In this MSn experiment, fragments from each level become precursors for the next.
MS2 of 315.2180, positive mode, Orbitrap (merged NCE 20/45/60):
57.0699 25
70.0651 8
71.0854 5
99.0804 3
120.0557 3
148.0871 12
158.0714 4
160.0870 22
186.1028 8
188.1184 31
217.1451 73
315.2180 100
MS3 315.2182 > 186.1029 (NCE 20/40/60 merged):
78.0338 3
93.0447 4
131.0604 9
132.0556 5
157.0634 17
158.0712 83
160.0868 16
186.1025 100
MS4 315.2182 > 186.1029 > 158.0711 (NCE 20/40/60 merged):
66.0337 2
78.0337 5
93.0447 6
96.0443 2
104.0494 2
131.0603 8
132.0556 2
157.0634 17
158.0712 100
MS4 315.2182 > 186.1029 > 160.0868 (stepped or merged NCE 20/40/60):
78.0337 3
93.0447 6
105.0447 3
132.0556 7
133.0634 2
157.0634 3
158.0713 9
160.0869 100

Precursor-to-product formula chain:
C18H27N4O+ -(C7H15NO)-> C11H12N3+ -(C2H4)-> C9H8N3+
C18H27N4O+ -(C7H15NO)-> C11H12N3+ -(C2H2)-> C9H10N3+
1. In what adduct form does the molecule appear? [M+H]+
2. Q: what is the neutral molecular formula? C18H26N4O
3. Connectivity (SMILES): CCn1c(C2CCN(C(=O)CC(C)(C)C)C2)nc2cccnc21
4. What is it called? 1-(3-{3-ETHYL-3H-IMIDAZO[4,5-B]PYRIDIN-2-YL}PYRROLIDIN-1-YL)-3,3-DIMETHYLBUTAN-1-ONE
